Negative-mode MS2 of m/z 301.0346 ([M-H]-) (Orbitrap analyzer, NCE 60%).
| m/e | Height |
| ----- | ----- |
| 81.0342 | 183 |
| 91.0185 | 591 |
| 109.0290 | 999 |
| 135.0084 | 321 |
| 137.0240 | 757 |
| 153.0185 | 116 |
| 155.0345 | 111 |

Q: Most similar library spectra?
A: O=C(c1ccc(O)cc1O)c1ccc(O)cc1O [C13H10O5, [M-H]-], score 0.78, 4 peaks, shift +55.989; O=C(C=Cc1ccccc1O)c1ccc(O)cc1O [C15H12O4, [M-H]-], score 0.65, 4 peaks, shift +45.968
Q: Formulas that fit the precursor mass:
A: C9H11FN6OS2 (-0.3 ppm), C10H19ClO4S2 (+1.8 ppm), C15H10O7 (-2.6 ppm); 33 CHNOPSFCl formulas within 5 ppm
Q: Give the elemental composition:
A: C15H10O7
Q: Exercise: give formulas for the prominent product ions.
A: 109.0290 C6H5O2-, 91.0185 C6H3O-, 81.0342 C5H5O-
Q: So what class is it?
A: Flavonoids / Flavones
Q: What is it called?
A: Robinetin
Q: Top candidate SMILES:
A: O=c1c(O)c(-c2cc(O)c(O)c(O)c2)oc2cc(O)ccc12
Q: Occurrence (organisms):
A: Robinia pseudoacacia, Intsia palembanica and others
